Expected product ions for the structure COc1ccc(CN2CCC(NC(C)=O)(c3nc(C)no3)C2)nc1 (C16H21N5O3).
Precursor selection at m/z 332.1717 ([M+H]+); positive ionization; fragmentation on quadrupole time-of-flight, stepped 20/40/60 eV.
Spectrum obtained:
strong (>30%): 122.0613 [C7H8NO+] 332.1727 [C16H22N5O3+]
medium (5-30%): 78.0348 [C5H4N+] 106.0297 [C6H4NO+] 290.1624 [C14H20N5O2+]
weak (<5%): 94.0661 [C6H8N+] 248.1407 [C13H18N3O2+]
Collision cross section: 179.6
